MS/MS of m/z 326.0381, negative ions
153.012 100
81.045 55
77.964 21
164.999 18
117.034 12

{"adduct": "[M-H]-", "candidate_formulas": "C13H14ClN3O3S (+2.9 ppm), C19H6FN3O2 (+3.0 ppm), C9H14ClN3O8 (-4.8 ppm), C15H15Cl2NO3 (+7.6 ppm), C9H15F5NO2PS (-8.4 ppm); 92 CHNOPSFCl formulas within 10 ppm", "formula": "C13H14ClN3O3S", "fragments": "153.012 C8H6ClO-; 117.034 C8H5O-; 81.045 C4H5N2-; 77.964 NO2S-", "smiles": "Cn1nccc1CNS(=O)(=O)c1cc(Cl)cc2c1OCC2", "name": "5-chloro-N-[(1-methyl-1H-pyrazol-5-yl)methyl]-2,3-dihydro-1-benzofuran-7-sulfonamide", "instrument": "Bruker timsTOF Pro 2", "collision_energy": "60 eV", "ccs": "179.7"}
